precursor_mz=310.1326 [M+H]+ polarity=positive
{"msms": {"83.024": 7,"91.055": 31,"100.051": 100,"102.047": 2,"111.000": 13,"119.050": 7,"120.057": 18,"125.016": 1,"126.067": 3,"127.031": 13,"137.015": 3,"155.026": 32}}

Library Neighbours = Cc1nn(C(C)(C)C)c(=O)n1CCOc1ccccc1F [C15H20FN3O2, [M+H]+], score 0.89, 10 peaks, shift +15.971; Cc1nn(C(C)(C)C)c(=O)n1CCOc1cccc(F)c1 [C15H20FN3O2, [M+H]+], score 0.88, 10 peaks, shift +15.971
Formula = C15H20ClN3O2
Smiles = Cc1nn(C(C)(C)C)c(=O)n1CCOc1cccc(Cl)c1
Instrument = Bruker timsTOF Pro 2
Collision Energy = 40 eV
Ccs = 166.4
